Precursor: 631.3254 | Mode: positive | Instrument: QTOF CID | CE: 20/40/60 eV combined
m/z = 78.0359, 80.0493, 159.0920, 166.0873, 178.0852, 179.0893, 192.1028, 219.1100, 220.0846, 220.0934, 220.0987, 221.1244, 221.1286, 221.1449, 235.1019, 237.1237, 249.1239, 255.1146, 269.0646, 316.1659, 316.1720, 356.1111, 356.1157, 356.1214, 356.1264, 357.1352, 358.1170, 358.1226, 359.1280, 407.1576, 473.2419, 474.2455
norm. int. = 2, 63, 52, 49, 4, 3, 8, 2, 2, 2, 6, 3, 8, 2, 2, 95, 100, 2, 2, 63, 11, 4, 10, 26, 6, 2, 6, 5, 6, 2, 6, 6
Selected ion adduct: [2M+H]+
Based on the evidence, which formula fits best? C17H21N3O3
Substructure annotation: lactam, methoxy, secondary amine, benzene ring
Name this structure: 1-(3,5-dimethoxyphenyl)-3-{[(1H-pyrrol-2-yl)methyl]amino}pyrrolidin-2-one
Annotation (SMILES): COc1cc(OC)cc(N2CCC(NCc3ccc[nH]3)C2=O)c1
